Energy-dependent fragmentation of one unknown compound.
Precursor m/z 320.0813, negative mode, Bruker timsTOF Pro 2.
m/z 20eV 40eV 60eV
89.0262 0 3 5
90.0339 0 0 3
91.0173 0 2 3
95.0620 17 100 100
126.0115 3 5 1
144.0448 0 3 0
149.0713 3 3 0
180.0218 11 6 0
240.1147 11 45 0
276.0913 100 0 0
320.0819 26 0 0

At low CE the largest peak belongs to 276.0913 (C14H15ClN3O-); by high CE, 95.0620 (C5H7N2-) is largest.
Adduct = [M-H]-
Fragments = 276.0913 C14H15ClN3O-; 240.1147 C14H14N3O-; 180.0218 C9H7ClNO-; 95.0620 C5H7N2-
Formula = C15H16ClN3O3
Smiles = Cc1cc(C)n(CCC(=O)Nc2cc(Cl)cc(C(=O)O)c2)n1
